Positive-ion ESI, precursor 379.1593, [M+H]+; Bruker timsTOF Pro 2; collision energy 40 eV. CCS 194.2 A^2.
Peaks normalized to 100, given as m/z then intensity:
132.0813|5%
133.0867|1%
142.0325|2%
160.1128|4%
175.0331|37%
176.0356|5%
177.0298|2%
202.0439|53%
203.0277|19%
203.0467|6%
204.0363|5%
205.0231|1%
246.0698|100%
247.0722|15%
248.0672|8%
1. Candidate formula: C21H22N4OS
2. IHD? 13
3. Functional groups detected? amide, aniline nitrogen, benzene ring, pyridine, thiazole
4. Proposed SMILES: O=C(Cc1csc(-c2cccnc2)n1)NCCN1CCCc2ccccc21
